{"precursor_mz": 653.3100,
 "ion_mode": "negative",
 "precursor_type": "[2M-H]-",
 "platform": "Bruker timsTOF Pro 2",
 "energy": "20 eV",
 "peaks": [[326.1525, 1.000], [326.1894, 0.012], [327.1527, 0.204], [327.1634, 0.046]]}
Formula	C18H21N3O3
Fragments	326.1525 C18H20N3O3-
